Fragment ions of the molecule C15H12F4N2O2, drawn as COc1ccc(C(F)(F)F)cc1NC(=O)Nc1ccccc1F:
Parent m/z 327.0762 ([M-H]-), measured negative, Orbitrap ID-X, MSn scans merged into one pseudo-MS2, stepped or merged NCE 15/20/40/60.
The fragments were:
175.025 / 100.0 = C7H4F3NO-; 110.041 / 44.5 = C6H5FN-; 190.048 / 29.7 = C8H7F3NO-; 87.011 / 16.3; 90.035 / 9.5 = C6H4N-; 50.003 / 7.7; 107.018 / 5.0; 135.013 / 4.4 = C7H2FNO-;
155.019 / 3.7 = C7H3F2NO-; 154.011 / 3.6 = C7H2F2NO-; 327.075 / 3.2 = C15H11F4N2O2-
